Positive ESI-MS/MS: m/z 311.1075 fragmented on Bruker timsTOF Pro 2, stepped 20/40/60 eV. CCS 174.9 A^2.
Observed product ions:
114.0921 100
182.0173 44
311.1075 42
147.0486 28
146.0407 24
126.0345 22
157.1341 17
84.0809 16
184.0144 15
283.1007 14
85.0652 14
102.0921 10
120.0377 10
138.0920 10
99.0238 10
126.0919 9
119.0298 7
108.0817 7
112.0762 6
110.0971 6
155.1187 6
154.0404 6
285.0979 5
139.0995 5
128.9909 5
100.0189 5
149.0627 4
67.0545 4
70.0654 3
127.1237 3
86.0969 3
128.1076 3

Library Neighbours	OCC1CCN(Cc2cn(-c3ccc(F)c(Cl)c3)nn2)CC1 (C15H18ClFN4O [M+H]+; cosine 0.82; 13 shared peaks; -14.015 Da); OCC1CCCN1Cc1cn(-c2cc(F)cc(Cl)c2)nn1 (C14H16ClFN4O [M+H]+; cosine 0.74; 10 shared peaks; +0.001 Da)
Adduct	[M+H]+
Neutral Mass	310.0997
Formula	C14H16ClFN4O
Groups	alcohol; tertiary amine; benzene ring; pyrrolidine; aryl fluoride; aryl chloride
Smiles	OCC1CCCN1Cc1cn(-c2ccc(F)c(Cl)c2)nn1
